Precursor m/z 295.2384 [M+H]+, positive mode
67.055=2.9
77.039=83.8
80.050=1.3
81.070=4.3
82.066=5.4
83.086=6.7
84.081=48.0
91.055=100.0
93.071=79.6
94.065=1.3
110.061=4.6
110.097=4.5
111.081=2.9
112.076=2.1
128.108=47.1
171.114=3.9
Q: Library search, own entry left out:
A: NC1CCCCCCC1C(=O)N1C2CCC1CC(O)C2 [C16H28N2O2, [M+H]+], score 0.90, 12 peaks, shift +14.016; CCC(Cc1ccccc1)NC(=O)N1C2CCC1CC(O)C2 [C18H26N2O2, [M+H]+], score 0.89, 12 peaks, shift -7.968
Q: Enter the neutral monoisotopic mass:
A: 294.2307
Q: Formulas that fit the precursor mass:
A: C17H30N2O2 (+1.3 ppm), C14H31FN2O3 (-2.5 ppm), C12H31ClN6 (+4.3 ppm), C10H27FN8O (+6.6 ppm), C15H29F3N2 (+9.7 ppm); 6 CHNOPSFCl formulas within 10 ppm
Q: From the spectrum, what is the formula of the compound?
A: C17H30N2O2
Q: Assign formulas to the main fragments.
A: 128.108 C7H14NO+; 93.071 C7H9+; 91.055 C7H7+; 84.081 C5H10N+; 77.039 C6H5+
Q: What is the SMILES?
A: CC(CC1CCCCC1)NC(=O)N1C2CCC1CC(O)C2
Q: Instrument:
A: Bruker timsTOF Pro 2
Q: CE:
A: 60 eV
Q: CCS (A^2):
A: 177.9
